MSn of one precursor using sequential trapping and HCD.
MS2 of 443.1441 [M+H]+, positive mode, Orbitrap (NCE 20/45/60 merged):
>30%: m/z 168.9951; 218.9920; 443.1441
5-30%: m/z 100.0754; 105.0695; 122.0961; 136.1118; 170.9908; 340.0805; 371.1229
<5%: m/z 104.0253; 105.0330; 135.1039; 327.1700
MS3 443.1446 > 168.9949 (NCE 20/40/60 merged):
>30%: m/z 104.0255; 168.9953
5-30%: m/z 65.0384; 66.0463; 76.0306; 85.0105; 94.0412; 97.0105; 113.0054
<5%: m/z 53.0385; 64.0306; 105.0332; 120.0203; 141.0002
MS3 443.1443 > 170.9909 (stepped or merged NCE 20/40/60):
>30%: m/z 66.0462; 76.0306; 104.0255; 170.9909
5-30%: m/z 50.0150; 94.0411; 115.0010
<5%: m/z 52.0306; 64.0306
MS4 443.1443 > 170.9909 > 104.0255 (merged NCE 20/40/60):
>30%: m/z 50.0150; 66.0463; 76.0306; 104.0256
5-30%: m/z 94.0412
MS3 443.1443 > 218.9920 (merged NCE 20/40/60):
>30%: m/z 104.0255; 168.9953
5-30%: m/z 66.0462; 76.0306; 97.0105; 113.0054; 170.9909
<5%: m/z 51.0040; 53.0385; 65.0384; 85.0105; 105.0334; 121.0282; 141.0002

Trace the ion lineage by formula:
C20H25F2N2O5S+ -(C13H20F2N2O2)-> C7H5O3S+
C20H25F2N2O5S+ -(C13H21FN2O3)-> C7H4FO2S+ -(FOS)-> C7H4O+
C20H25F2N2O5S+ -(C12H20N2O2)-> C8H5F2O3S+
{"formula": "C20H24F2N2O5S", "smiles": "CC1OC2(CC3CCC(C2)N3C(=O)c2ccccc2S(=O)(=O)C(F)F)CN(C)C1=O"}
